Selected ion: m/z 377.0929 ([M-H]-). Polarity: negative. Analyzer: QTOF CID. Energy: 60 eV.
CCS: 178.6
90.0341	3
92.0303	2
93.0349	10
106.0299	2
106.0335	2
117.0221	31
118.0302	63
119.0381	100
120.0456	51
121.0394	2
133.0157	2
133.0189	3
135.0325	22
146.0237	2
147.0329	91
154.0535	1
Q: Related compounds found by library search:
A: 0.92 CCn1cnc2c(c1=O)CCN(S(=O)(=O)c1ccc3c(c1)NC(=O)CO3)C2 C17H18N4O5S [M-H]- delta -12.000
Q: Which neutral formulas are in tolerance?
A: C16H24ClO6P (+0.7 ppm), C16H18N4O5S (+1.0 ppm), C9H24ClN6O4PS (-1.1 ppm), C13H17ClF2N6O3 (-4.5 ppm), C22H11FN6 (-7.3 ppm); 155 CHNOPSFCl formulas within 10 ppm
Q: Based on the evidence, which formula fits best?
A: C16H18N4O5S
Q: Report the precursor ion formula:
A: C16H17N4O5S-
Q: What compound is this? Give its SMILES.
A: C1CC(NS(=O)(=O)c2ccc3c(c2)NC(=O)CO3)C(c2cnn(C)c2)O1
